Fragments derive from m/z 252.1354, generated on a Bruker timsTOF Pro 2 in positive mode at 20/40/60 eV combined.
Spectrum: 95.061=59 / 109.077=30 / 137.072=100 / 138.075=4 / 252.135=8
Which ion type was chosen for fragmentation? [M+H]+
Monoisotopic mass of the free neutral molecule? 251.1270
Which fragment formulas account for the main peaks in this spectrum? 137.072 C7H9N2O+; 109.077 C6H9N2+; 95.061 C5H7N2+
Any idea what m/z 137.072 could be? C7H9N2O+
Which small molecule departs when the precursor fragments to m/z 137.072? C5H9NO2
From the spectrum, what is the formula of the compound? C12H17N3O3
Rings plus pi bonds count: 6
Which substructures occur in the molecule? carboxylic acid, amide, pyrrolidine, pyrazole
SMILES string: Cn1ccc(CCC(=O)N2CCCC2C(=O)O)n1
